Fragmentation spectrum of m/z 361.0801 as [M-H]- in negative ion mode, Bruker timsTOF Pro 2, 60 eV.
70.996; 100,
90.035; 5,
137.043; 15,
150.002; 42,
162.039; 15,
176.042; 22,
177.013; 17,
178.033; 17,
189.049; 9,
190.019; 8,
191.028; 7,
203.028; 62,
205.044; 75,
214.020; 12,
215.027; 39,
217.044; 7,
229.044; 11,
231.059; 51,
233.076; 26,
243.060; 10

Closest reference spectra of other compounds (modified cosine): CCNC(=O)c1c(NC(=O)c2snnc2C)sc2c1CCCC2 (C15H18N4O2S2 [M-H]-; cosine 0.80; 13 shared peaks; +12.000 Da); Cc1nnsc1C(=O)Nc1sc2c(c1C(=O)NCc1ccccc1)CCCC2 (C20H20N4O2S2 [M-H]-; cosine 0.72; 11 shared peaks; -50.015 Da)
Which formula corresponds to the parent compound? C16H18N4O2S2
The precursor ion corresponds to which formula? C16H17N4O2S2-
What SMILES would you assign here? C=CCNC(=O)c1c(NC(=O)c2snnc2C)sc2c1CCCC2
